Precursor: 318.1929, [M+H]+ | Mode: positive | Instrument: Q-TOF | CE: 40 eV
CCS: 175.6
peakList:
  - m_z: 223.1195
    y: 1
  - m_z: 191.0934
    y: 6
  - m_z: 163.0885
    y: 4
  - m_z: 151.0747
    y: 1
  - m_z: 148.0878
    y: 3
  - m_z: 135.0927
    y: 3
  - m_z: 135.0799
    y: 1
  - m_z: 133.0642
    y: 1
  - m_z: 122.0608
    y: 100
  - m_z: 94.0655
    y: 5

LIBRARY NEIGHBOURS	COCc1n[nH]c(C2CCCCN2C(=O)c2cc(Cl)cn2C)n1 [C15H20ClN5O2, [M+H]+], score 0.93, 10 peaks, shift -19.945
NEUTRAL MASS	317.1852
FORMULA	C16H23N5O2
RDBE	8
GROUPS	amide, methoxy, piperidine
SMILES	COCc1n[nH]c(C2CCCCN2C(=O)c2ccc(C)n2C)n1
